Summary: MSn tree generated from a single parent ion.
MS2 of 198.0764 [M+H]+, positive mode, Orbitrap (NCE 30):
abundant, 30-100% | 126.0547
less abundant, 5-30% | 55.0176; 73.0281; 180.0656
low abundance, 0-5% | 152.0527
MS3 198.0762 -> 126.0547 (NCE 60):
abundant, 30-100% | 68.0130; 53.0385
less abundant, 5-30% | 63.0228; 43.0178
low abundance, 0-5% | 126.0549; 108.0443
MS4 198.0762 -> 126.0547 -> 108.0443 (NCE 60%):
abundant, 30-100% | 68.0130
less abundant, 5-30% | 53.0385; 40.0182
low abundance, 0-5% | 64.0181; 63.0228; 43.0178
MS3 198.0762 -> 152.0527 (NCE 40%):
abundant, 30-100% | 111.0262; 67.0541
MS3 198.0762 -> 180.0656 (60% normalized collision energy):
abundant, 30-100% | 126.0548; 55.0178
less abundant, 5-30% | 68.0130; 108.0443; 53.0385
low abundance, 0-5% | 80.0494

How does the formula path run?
C9H12NO4+ -(C3H4O2)-> C6H8NO2+ -(H2O)-> C6H6NO+
C9H12NO4+ -(H2O)-> C9H10NO3+
formula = C9H11NO4
class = Organoheterocyclic compounds / Pyridines and derivatives
smiles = Cc1cc(O)cc(=O)n1CCC(=O)O
name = 3-(4-hydroxy-6-methyl-2-oxo-1,2-dihydropyridin-1-yl)propanoic acid
